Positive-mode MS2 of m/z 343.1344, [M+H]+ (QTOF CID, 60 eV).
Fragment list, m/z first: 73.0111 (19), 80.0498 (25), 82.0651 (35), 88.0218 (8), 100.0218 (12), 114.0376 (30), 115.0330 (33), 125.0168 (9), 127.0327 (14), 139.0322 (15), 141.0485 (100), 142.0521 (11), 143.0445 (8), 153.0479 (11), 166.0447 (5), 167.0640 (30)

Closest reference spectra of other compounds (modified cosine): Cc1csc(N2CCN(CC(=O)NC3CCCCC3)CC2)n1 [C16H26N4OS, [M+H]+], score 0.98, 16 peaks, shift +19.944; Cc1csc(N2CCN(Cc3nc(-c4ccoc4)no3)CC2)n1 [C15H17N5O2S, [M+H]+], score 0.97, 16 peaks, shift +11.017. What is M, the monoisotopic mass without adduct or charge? 342.1263. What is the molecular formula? C16H18N6OS. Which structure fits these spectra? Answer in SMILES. Cc1csc(N2CCN(Cc3nc(-c4ccccn4)no3)CC2)n1. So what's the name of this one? 1-(4-methyl-1,3-thiazol-2-yl)-4-{[3-(pyridin-2-yl)-1,2,4-oxadiazol-5-yl]methyl}piperazine.
